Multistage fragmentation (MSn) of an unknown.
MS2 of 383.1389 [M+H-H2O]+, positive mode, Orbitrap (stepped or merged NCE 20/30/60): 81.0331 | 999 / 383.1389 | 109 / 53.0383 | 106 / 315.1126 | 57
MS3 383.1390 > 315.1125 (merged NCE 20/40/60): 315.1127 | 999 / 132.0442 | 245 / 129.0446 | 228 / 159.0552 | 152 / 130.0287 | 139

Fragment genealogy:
C24H19N2O3+ -(C4H4O)-> C20H15N2O2+
Q: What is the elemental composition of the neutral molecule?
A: C24H20N2O4
Q: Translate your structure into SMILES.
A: O=C(COc1ccc2ccccc2c1)Nc1ccccc1C(=O)NCc1ccco1
